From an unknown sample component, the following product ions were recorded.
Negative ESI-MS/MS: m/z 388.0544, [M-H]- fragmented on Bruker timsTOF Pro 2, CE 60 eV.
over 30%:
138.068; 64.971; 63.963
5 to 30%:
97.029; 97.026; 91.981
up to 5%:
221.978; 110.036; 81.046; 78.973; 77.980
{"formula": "C15H17ClFN3O4S", "smiles": "C(c1ccc(F)c(Cl)c1)S(=O)(=O)NCC1CCC(c2nc(C)no2)O1", "name": "1-(3-chloro-4-fluorophenyl)-N-{[(2R,5S)-5-(3-methyl-1,2,4-oxadiazol-5-yl)oxolan-2-yl]methyl}methanesulfonamide"}
